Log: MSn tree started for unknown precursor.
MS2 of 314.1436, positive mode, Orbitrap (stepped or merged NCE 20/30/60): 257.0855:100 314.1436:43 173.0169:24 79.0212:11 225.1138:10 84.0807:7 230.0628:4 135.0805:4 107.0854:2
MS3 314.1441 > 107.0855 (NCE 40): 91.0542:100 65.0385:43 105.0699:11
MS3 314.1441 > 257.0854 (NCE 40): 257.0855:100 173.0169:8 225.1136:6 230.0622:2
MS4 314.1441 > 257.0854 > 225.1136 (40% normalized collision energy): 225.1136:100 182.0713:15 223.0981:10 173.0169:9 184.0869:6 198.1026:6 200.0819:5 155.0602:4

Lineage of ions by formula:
C16H20N5S+ -(C3H7N)-> C13H13N4S+ -(S)-> C13H13N4+
1. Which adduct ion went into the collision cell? [M+H]+
2. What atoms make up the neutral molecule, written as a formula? C16H19N5S
3. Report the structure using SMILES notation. S1c2ccccc2Nc2c(C)nc(N3CCN(C)CC3)nc21
